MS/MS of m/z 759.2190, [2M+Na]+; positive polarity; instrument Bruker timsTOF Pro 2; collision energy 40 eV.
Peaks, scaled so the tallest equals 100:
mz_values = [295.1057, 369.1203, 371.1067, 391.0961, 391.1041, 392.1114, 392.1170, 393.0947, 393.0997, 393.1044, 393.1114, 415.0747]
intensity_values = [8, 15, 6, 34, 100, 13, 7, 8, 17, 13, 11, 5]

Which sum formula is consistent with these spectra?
C17H21ClN2O5
What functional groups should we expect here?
carboxylic acid, amide, benzene ring, morpholine, aryl chloride
Proposed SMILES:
CC(=O)N(CC(=O)O)CC1CN(C(=O)Cc2cccc(Cl)c2)CCO1
